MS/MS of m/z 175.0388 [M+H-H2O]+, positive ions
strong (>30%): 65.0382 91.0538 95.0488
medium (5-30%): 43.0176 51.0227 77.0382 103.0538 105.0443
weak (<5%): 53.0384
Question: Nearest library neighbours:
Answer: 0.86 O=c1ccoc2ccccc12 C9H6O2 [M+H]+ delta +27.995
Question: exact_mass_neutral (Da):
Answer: 192.0423
Question: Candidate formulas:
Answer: C8H10F2OS (+0.2 ppm), C10H8O4 (-0.9 ppm), C5H9ClN4O2 (+3.6 ppm)
Question: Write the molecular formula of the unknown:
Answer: C10H8O4
Question: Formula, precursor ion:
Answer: C10H7O3+
Question: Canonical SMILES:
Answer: C(O)c1c(C(=O)O)oc2ccccc12
Question: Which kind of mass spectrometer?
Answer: Orbitrap ID-X
Question: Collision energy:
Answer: 60% (normalized)
